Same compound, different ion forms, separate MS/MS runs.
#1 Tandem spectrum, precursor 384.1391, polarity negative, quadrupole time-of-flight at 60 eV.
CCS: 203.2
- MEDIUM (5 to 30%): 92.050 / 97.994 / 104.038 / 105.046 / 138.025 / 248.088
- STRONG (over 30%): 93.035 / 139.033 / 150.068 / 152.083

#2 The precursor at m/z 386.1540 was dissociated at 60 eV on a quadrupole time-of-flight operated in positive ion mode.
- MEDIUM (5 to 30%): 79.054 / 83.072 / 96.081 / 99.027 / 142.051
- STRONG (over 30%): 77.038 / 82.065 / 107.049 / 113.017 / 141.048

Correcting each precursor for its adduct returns 385.1464 from 384.1391 as [M-H]-; 385.1467 from 386.1540 as [M+H]+.
Question: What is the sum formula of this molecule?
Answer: C20H23N3O3S
Question: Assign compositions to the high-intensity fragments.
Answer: from the [M+H]+ precursor, 141.048 C6H9N2S+, 113.017 C4H5N2S+, 107.049 C7H7O+, 82.065 C5H8N+, 77.038 C6H5+
Question: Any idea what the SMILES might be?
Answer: O=C(Nc1nc(C2CC2)cs1)C1CCN(C(=O)COc2ccccc2)CC1
